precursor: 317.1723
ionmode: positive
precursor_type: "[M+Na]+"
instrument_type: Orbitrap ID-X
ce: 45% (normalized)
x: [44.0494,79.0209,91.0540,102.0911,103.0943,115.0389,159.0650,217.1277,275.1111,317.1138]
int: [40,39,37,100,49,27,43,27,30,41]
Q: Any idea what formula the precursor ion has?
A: C17H26NaO4+
Q: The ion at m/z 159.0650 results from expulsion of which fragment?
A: C10H15Na
Q: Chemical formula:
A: C17H26O4
Q: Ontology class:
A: Carbonyl compounds
Q: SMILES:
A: C(=O)(C=CC(C)=CC(C)CC)C1CCC(O)C(C)(O)C1=O
